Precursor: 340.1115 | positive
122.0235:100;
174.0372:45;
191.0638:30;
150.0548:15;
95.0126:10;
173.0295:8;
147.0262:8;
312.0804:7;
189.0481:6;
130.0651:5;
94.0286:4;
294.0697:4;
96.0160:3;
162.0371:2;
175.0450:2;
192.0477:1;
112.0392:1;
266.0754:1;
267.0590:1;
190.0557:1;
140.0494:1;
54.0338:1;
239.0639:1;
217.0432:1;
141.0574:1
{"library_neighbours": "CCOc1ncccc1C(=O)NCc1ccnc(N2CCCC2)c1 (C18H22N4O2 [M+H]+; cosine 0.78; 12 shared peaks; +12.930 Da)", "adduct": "[M+H]+", "formula": "C18H17N3O2S", "fragments": "191.0638 C10H11N2S+; 174.0372 C10H8NS+; 173.0295 C10H7NS+; 150.0548 C8H8NO2+; 122.0235 C6H4NO2+", "rdbe": "12", "smiles": "CCOc1ccc(C(=O)NCc2cncc(-c3cccs3)c2)cn1", "instrument": "Orbitrap ID-X", "collision_energy": "NCE 60"}
